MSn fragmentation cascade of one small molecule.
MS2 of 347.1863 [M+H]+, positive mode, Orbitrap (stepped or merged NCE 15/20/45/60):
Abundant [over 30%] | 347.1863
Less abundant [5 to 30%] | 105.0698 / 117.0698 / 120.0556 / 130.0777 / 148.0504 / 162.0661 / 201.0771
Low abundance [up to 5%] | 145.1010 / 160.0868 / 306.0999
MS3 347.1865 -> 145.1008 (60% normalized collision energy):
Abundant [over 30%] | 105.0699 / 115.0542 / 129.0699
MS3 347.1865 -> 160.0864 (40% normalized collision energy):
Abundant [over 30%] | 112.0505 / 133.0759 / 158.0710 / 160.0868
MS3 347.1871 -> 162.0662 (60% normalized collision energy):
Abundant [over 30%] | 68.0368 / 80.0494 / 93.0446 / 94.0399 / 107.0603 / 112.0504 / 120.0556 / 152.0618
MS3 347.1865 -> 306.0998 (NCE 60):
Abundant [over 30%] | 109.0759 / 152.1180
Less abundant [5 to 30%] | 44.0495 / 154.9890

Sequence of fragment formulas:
C21H23N4O+ -(C10H10N4O)-> C11H13+
FORMULA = C21H22N4O
SMILES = Cc1ccccc1C1CC(N(C(=O)c2cnc3nccn3c2)C2CC2)C1
